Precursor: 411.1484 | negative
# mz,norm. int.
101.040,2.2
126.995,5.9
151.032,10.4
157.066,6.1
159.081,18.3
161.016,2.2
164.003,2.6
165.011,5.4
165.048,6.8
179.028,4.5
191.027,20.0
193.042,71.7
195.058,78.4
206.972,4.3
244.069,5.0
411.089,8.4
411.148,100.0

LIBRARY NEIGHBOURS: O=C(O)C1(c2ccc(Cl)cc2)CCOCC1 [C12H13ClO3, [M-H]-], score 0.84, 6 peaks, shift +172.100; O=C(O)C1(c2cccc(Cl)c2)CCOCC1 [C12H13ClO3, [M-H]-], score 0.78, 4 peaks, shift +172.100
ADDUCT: [M-H]-
CANDIDATE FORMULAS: C18H22F2N4O5 (-0.4 ppm), C17H30Cl2F4O2 (-0.5 ppm), C23H25ClN2O3 (+0.7 ppm), C9H24F4N10S2 (-1.5 ppm); 80 CHNOPSFCl formulas within 5 ppm
FORMULA: C23H25ClN2O3
PRECURSOR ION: C23H24ClN2O3-
FRAGMENTS: 195.058 C11H12ClO-, 193.042 C11H10ClO-, 191.027 C11H8ClO-
SMILES: O1CCC(CNC(=O)c2ccc3c(c2)CCC(=O)N3C)(c2ccc(Cl)cc2)CC1
INSTRUMENT: Orbitrap ID-X, MSn scans merged into one pseudo-MS2
COLLISION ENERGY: stepped or merged NCE 20/30/40/60
